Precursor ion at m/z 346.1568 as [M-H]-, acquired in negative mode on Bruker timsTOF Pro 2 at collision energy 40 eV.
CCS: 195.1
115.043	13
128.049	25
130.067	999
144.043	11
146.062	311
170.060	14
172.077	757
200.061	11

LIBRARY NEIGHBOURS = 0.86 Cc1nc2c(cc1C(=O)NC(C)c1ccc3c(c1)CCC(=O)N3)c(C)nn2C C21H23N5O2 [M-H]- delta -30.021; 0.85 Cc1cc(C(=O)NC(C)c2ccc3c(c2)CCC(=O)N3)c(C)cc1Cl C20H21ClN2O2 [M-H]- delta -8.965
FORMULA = C21H21N3O2
SMILES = CC(NC(=O)c1cc2ccccc2n1C)c1ccc2c(c1)CCC(=O)N2
